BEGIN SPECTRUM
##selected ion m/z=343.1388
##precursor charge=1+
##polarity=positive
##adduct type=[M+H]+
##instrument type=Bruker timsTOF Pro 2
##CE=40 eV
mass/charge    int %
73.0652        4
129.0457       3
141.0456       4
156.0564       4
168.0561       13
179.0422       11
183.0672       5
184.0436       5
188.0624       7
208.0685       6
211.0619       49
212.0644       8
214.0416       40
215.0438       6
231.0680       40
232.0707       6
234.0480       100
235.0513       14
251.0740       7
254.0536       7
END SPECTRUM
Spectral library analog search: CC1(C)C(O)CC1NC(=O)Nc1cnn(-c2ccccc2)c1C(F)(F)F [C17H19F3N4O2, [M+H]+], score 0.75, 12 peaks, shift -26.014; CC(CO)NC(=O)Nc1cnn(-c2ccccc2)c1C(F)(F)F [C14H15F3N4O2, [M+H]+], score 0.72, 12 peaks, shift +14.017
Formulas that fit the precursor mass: C15H17F3N4O2 (+3.4 ppm), C15H26ClF2O2P (-3.4 ppm), C9H20ClFN8O3 (-4.6 ppm), C20H20ClFN2 (+4.7 ppm); 66 CHNOPSFCl formulas within 10 ppm
Formula: C15H17F3N4O2
Identify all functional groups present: alcohol; urea; benzene ring; pyrazole; trifluoromethyl
Propose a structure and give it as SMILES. CC(C)(CO)NC(=O)Nc1cnn(-c2ccccc2)c1C(F)(F)F
